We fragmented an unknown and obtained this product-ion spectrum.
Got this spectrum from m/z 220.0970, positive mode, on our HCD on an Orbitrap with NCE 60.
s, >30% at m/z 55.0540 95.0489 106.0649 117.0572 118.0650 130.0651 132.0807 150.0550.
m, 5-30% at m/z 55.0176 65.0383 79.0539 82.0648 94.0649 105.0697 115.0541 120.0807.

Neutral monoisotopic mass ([M+H]+): 220.0970 - 1.0073 = 219.0897 Da
My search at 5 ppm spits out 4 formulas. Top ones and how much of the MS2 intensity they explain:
C12H13NO3 +0.8 ppm, 100%
C10H15F2NS +1.8 ppm, 39%
C9H14FNO4 -4.4 ppm, 30%
C7H14ClN5O +4.7 ppm, 35%
The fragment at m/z 95.0489 argues against C10H15F2NS, since only C12H13NO3 gives a fit, namely C6H7O+.
Most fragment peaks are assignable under C12H13NO3, so it is kept (+0.8 ppm, RDBE 7).
Fragments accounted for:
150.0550 C8H8NO2+, loss of C4H6O
132.0807 C9H10N+, loss of C3H4O3
130.0651 C9H8N+, loss of C3H6O3
118.0650 C8H8N+, loss of C4H6O3
117.0572 C8H7N+, loss of C4H7O3
115.0541 C9H7+, loss of C3H7NO3
106.0649 C7H8N+, loss of C5H6O3
95.0489 C6H7O+, loss of C6H7NO2
55.0540 C4H7+, loss of C8H7NO3
Pretty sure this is O=C(O)c1ccc(N2CCCCC2=O)cc1 - formula checks out as C12H13NO3.
